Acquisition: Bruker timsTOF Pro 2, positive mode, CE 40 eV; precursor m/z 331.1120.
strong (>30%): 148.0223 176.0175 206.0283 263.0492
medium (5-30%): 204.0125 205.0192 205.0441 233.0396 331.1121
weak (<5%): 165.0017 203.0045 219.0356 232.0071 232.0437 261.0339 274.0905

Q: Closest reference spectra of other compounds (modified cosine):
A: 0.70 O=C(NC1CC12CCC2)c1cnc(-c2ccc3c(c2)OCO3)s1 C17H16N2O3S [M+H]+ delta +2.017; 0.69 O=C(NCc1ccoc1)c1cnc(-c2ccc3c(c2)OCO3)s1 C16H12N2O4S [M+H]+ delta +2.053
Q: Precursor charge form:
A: [M+H]+
Q: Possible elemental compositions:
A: C17H15F5O (+1.3 ppm), C17H18N2O3S (+2.8 ppm), C17H15FN2O4 (+9.5 ppm), C10H23N2O6PS (+9.9 ppm); 74 CHNOPSFCl formulas within 10 ppm
Q: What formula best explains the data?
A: C17H18N2O3S
Q: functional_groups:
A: amide, benzene ring, thiazole
Q: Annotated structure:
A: CC(C1CC1)N(C)C(=O)c1cnc(-c2ccc3c(c2)OCO3)s1
